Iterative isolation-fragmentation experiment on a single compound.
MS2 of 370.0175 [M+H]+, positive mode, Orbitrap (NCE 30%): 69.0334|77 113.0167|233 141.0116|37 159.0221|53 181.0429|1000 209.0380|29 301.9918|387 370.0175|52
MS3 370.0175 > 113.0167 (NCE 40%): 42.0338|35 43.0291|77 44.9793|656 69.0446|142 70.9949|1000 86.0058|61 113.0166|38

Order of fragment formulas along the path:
C15H14Cl2N3O2S+ -(C11H9Cl2NO2)-> C4H5N2S+
Formula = C15H13Cl2N3O2S
Smiles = O=C(Cc1csc(NC(=O)C2CC2)n1)Nc1ccc(Cl)c(Cl)c1
Name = N-(4-{[(3,4-dichlorophenyl)carbamoyl]methyl}-1,3-thiazol-2-yl)cyclopropanecarboxamide
